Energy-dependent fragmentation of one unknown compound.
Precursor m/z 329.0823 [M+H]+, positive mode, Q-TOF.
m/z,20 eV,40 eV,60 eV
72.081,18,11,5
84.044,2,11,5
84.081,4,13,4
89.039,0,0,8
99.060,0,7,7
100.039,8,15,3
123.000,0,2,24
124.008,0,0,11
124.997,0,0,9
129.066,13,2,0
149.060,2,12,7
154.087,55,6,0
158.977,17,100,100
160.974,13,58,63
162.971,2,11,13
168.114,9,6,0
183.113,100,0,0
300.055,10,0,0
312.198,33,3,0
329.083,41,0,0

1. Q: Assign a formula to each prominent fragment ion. 300.055 C14H16Cl2NO2+; 183.113 C9H15N2O2+; 154.087 C8H12NO2+; 149.060 C9H9O2+; 129.066 C5H9N2O2+; 100.039 C4H6NO2+; 84.081 C5H10N+; 84.044 C4H6NO+
2. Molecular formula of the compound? C15H18Cl2N2O2
3. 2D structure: CC(C)(CNC(=O)C1CNC(=O)C1)c1c(Cl)cccc1Cl
